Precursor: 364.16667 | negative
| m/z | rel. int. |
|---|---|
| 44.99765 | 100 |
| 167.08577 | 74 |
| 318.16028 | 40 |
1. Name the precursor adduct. [M+HCOO]-
2. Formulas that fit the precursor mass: C20H21N3O (0.0 ppm), C12H22F5N3O (+0.5 ppm), C12H23ClFN7 (-0.9 ppm), C8H24F2N7O2P (-3.9 ppm), C9H24ClF2N7O (-4.5 ppm); 11 CHNOPSFCl formulas within 5 ppm
3. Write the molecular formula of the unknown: C20H21N3O
4. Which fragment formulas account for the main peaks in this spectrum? 318.16028 C20H20N3O-
5. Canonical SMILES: c1cccc(C(C(=O)NCCCn2ccnc2)c2ccccc2)c1
6. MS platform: Orbitrap ID-X
7. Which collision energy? NCE 15%
